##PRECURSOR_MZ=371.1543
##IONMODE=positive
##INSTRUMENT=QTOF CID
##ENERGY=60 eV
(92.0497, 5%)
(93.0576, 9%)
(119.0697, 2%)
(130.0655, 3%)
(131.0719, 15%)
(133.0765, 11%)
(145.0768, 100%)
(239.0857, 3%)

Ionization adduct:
[M+H]+
Q: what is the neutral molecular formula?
C19H22N4O2S
Structural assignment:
Cc1ccc2ncc(CN3CCc4ccc(S(=O)(=O)N(C)C)cc43)n2c1
